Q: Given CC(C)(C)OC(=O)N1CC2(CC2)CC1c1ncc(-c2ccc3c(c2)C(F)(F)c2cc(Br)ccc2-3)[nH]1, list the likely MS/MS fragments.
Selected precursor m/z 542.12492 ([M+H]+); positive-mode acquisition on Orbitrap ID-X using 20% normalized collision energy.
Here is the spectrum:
up to 5%:
54.00822 / 542.12293
5 to 30%:
96.08027 / 346.99860
over 30%:
442.07178 / 486.06122
